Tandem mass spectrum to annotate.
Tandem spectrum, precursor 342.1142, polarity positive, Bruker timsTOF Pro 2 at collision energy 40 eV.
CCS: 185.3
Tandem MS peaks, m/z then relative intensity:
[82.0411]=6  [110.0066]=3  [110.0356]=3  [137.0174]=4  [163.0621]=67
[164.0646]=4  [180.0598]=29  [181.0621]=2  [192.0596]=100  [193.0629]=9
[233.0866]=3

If [M+H]+ is correct, the neutral compound is 342.1142 - 1.0073 = 341.1069 Da.
Taking C15H15N7OS from the 72 candidates at 10 ppm (+3.1 ppm error, RDBE 12).
Can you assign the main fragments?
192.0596 C9H10N3S+, loss of C6H6N4O
180.0598 C8H10N3S+, loss of C7H6N4O
163.0621 C7H7N4O+, loss of C8H9N3S
137.0174 C6H5N2S+, loss of C9H11N5O
Structure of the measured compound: 3-[2-({2-ethylthieno[2,3-d]pyrimidin-4-yl}amino)ethyl]-7H,8H-[1,2,4]triazolo[4,3-a]pyrazin-8-one, C15H15N7OS, CCc1nc(NCCc2nnc3c(=O)[nH]ccn23)c2ccsc2n1.
